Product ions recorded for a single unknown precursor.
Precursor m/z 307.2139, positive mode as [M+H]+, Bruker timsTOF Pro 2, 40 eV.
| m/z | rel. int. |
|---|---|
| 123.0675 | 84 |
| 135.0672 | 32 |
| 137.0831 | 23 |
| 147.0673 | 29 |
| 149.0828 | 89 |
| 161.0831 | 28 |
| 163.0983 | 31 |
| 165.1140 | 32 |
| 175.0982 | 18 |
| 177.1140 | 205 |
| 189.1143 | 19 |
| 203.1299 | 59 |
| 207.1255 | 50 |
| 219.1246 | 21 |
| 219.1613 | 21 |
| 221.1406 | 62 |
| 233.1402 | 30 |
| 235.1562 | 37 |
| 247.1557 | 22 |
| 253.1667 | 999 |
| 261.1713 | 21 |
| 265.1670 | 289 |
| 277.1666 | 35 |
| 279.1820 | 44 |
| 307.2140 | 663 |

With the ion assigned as [M+H]+, the free molecule has mass 307.2139 - 1.0073 = 306.2066.
Even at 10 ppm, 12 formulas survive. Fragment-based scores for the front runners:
C9H26N10S +1.2 ppm, 58%
C16H26N4O2 +3.4 ppm, 95%
C16H34OS2 +5.0 ppm, 68%
Assigning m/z 177.1140 as C9H13N4+ works for C16H26N4O2; the same peak has no subformula in C16H34OS2.
Taking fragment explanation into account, C16H26N4O2 ranks highest (+3.4 ppm; RDBE 6).
Main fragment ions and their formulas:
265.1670 C13H21N4O2+, loss of C3H6
253.1667 C12H21N4O2+, loss of C4H6
177.1140 C9H13N4+, loss of C7H14O2
149.0828 C7H9N4+, loss of C9H18O2
123.0675 C5H7N4+, loss of C11H20O2
Assign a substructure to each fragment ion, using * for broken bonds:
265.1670 *CNc1cc(N2CC(COC)OC(C)(C)C2)ncn1
253.1667 *Nc1cc(N2CC(COC)OC(C)(C)C2)ncn1
Annotated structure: N-(cyclopropylmethyl)-6-[6-(methoxymethyl)-2,2-dimethylmorpholin-4-yl]pyrimidin-4-amine (C16H26N4O2), COCC1CN(c2cc(NCC3CC3)ncn2)CC(C)(C)O1
